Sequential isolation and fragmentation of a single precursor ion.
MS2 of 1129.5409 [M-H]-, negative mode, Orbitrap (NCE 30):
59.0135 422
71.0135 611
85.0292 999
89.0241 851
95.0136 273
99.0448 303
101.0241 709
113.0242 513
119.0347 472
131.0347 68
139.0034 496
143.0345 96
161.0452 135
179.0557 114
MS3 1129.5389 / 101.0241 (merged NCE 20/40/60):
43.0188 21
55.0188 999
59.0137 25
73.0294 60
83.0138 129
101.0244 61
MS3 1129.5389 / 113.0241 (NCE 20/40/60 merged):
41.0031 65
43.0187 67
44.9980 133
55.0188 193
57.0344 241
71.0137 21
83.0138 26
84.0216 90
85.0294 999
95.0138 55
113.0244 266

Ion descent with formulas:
C55H85O24-, minus C51H80O21 gives C4H5O3-
C55H85O24-, minus C50H80O21 gives C5H5O3-
formula	C55H86O24
np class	Terpenoids / Triterpenoids / Oleanane triterpenoids
smiles	CC=C(C)C(=O)OC1C(O)C2(COC(C)=O)C(O)CC3(C)C(=CCC4C5(C)CCC(OC6OC(C(=O)O)C(OC7OC(CO)C(O)C(O)C7O)C(O)C6OC6OC(CO)C(O)C(O)C6O)C(C)(CO)C5CCC43C)C2CC1(C)C
